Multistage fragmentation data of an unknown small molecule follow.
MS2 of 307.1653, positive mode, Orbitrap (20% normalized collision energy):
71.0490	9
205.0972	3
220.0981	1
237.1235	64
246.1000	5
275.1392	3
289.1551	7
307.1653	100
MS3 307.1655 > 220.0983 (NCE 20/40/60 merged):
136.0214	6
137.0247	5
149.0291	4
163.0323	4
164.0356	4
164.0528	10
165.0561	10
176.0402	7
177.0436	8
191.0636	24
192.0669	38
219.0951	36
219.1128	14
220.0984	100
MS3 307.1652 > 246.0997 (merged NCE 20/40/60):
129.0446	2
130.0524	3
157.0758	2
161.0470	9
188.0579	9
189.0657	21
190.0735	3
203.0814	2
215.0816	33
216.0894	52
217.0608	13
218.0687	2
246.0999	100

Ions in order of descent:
C16H23N2O4+ -(C4H9NO)-> C12H14NO3+
C16H23N2O4+ -(C3H9O)-> C13H14N2O3+
1. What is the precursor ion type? [M+H]+
2. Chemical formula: C16H22N2O4
3. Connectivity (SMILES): CCCC(=O)Nc1cc(C(=O)OC)ccc1N1CCOCC1
